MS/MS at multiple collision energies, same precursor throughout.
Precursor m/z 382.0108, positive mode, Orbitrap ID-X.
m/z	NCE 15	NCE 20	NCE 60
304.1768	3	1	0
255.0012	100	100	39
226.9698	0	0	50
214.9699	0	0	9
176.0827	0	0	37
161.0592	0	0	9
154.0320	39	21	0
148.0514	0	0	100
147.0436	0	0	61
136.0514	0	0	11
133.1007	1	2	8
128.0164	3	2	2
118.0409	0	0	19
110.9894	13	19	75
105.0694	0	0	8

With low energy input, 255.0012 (C11H12BrO2+) is the prominent product ion; with high energy input, 148.0514 (C9H8O2+) is.
Adduct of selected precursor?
[M+H]+
Elemental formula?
C16H16BrNO3S
Elucidated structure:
N(C(=O)c1cccs1)C(C)c1cc2c(cc1Br)OCCCO2
